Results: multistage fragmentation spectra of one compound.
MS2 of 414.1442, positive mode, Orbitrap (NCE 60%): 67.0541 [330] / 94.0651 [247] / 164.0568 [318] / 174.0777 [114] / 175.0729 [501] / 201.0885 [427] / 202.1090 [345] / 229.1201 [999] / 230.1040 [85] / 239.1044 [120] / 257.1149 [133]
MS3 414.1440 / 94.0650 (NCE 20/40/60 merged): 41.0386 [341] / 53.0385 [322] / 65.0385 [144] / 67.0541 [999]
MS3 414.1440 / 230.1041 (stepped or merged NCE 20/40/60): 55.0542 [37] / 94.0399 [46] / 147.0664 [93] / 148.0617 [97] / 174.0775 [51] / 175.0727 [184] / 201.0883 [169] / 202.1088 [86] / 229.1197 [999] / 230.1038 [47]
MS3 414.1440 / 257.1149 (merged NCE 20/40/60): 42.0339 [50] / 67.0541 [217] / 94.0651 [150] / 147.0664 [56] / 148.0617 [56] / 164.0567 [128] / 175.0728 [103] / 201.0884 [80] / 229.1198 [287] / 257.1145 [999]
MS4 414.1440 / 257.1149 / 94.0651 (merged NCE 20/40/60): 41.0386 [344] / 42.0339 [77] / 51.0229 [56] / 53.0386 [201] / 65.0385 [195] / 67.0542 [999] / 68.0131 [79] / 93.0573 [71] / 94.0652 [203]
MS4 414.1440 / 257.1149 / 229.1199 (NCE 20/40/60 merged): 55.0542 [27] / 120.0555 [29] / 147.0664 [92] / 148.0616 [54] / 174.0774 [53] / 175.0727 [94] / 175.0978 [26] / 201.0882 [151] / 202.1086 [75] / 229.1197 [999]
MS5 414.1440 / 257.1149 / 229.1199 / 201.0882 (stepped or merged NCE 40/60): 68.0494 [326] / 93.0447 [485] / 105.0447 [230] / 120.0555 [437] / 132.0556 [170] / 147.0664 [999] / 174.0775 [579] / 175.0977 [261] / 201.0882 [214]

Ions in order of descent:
C19H21ClN7O2+, minus C13H13ClN6O2 gives C6H8N+
C19H21ClN7O2+, minus C7H8ClNO gives C12H13N6O+, minus C6H5N5O gives C6H8N+
C19H21ClN7O2+, minus C7H8ClNO gives C12H13N6O+, minus CO gives C11H13N6+, minus C2H4 gives C9H9N6+
1. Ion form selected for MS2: [M+H]+
2. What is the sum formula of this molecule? C19H20ClN7O2
3. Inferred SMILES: COc1ccc(Cl)cc1NC(=O)C1CCCN(c2cc(-n3cncn3)ncn2)C1
